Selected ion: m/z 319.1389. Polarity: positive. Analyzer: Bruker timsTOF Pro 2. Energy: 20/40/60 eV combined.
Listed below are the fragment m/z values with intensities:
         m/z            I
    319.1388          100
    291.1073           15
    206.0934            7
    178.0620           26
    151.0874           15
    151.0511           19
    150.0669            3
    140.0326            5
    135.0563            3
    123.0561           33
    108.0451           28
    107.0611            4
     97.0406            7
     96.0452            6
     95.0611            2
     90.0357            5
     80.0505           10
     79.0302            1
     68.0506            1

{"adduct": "[M+H]+", "neutral_mass": "318.1304", "precursor_ion": "C13H18F3N4O2+", "fragments": "291.1073 C11H14F3N4O2+, 206.0934 C10H12N3O2+, 178.0620 C8H8N3O2+, 140.0326 C4H5F3NO+", "formula": "C13H17F3N4O2", "smiles": "CCOc1ncnc2c1CN(C(=O)N(C)CC(F)(F)F)CC2", "name": "4-ethoxy-N-methyl-N-(2,2,2-trifluoroethyl)-5H,6H,7H,8H-pyrido[4,3-d]pyrimidine-6-carboxamide"}
